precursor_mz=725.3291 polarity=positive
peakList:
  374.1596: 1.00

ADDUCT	[2M+Na]+
FORMULA	C19H21N5O2
RDBE	12
INSTRUMENT	Bruker timsTOF Pro 2
COLLISION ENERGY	20 eV
CCS	264.3
